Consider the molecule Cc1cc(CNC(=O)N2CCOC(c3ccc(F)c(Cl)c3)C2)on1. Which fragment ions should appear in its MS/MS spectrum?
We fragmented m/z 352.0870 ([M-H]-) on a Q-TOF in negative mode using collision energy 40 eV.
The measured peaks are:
- +++, 30-100%: 184.0330 171.0019 96.0097
- ++, 5-30%: 148.0558 158.0612 156.9864 84.0456 146.0416 214.0450 128.9886 185.0171
- +, 0-5%: 155.0067 170.0151
